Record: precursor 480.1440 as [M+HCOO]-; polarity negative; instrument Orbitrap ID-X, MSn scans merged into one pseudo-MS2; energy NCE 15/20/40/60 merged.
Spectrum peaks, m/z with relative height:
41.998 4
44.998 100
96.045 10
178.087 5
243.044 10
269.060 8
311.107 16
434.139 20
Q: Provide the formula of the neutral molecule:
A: C23H22ClN5O2
Q: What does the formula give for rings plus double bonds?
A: 15
Q: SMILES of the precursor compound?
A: O=C(NCc1ccco1)C1CCCN(c2nccn3nc(-c4ccccc4Cl)cc23)C1
Q: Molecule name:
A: 1-[2-(2-CHLOROPHENYL)PYRAZOLO[1,5-A]PYRAZIN-4-YL]-N-[(FURAN-2-YL)METHYL]PIPERIDINE-3-CARBOXAMIDE
